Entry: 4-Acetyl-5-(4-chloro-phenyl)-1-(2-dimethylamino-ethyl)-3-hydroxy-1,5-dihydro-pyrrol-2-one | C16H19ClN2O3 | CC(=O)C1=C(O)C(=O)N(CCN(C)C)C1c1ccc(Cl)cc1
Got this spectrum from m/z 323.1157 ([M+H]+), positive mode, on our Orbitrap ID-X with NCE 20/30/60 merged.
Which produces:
43.0177 / 8, 58.0649 / 15, 72.0805 / 22, 137.0152 / 7, 165.0103 / 55, 200.0708 / 11, 207.0208 / 18, 235.0397 / 7, 236.0474 / 7, 278.0579 / 61, 305.1052 / 6, 323.1152 / 100
